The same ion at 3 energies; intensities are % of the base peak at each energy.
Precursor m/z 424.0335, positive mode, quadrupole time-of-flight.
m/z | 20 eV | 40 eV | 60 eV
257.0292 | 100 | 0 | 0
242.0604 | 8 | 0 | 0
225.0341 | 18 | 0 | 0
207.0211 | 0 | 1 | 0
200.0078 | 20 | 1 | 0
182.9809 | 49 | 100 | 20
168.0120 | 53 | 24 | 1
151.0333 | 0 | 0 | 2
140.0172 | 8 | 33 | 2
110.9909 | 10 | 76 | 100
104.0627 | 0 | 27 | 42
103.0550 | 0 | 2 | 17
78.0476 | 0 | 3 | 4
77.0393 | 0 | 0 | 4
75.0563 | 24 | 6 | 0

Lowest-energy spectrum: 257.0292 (C10H14BrN2O+) on top. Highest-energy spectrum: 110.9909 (C5H3OS+) on top.
ADDUCT: [M+H]+
FRAGMENTS: 257.0292 C10H14BrN2O+; 200.0078 C8H11BrN+; 182.9809 C8H8Br+; 168.0120 C7H6NO2S+; 140.0172 C6H6NOS+; 110.9909 C5H3OS+; 104.0627 C8H8+; 103.0550 C8H7+
FORMULA: C17H18BrN3O3S
NAME: N-[1-(2-bromophenyl)ethyl]-2-{2-[(thiophen-2-yl)formamido]acetamido}acetamide
SMILES: CC(NC(=O)CNC(=O)CNC(=O)c1cccs1)c1ccccc1Br
